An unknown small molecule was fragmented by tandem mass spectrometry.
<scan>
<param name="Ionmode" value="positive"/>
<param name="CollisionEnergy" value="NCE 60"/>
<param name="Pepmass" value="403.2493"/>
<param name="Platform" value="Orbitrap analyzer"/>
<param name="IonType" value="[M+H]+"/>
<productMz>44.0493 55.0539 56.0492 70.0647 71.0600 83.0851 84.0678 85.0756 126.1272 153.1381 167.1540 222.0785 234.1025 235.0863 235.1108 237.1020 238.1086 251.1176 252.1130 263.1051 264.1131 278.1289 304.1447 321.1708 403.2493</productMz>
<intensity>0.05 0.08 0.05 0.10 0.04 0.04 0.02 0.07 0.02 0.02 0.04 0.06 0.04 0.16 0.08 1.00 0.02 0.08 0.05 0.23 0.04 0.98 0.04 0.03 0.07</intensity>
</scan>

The [M+H]+ assignment implies a neutral mass of 403.2493 - 1.0073 = 402.2420 Da.
There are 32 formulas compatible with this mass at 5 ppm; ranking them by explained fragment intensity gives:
C25H30N4O +0.2 ppm, 98%
C17H32ClFN8 -0.6 ppm, 85%
C19H35ClF4N2 -1.2 ppm, 57%
C15H36F2N6S2 +2.3 ppm, 53%
C15H28F2N10O +1.1 ppm, 50%
On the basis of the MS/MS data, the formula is C25H30N4O (+0.2 ppm; 13 rings and double bonds).
Breaking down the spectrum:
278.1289 C17H16N3O+, loss of C8H15N
263.1051 C16H13N3O+, loss of C9H18N
237.1020 C15H13N2O+, loss of C10H18N2
235.0863 C15H11N2O+, loss of C10H20N2
70.0647 C4H8N+, loss of C21H23N3O
Everything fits COc1ccc(-c2nc(N3CCN(C4CCCCC4)CC3)c3ccccc3n2)cc1, a C25H30N4O molecule.
